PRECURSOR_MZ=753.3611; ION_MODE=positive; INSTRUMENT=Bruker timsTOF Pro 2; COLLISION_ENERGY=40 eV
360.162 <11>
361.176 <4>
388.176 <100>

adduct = [2M+Na]+
formula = C20H23N5O2
